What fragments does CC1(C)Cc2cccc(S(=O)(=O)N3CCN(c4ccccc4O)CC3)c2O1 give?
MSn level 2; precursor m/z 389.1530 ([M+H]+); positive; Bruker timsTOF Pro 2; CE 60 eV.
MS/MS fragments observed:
91.055 3 C7H7+
107.050 4 C7H7O+
108.082 4 C7H10N+
120.046 5 C7H6NO+
134.061 6 C8H8NO+
136.076 100 C8H10NO+
148.077 3 C9H10NO+
Collision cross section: 193.1
